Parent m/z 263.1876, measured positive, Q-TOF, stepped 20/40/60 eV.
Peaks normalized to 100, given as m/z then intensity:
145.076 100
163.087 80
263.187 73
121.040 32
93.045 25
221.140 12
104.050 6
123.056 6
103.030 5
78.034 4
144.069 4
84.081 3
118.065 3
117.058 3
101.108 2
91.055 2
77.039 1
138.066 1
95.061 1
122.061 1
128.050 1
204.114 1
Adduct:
[M+H]+
Mass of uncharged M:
262.1794
Which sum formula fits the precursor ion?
C14H23N4O+
Assigned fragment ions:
221.140 C11H17N4O+, 163.087 C9H11N2O+, 145.076 C9H9N2+, 123.056 C6H7N2O+, 121.040 C6H5N2O+, 104.050 C7H6N+, 103.030 C6H3N2+, 93.045 C5H5N2+
Fragment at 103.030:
C6H3N2+
Which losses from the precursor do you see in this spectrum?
C3H6 (propene) to 221.140
Any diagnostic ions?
84.081 = tetrahydropyridinium (piperidine type)
Top-ranked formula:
C14H22N4O
Index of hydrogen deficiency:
6
Which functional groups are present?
amide; primary amine; pyridine; piperidine
Structure, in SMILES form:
CC(C)Nc1ncccc1C(=O)N1CCC(N)CC1
